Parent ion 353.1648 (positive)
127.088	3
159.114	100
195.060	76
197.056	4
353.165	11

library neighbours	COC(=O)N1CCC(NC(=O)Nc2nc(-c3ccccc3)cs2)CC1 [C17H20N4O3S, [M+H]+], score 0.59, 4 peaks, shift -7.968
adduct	[M+H]+
formula	C16H24N4O3S
smiles	COC(=O)N1CCCN(C(=O)Nc2nc3c(s2)CCCCC3)CC1
name	methyl 4-({4H,5H,6H,7H,8H-cyclohepta[d][1,3]thiazol-2-yl}carbamoyl)-1,4-diazepane-1-carboxylate
instrument	Bruker timsTOF Pro 2
collision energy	20 eV
ccs	180.5
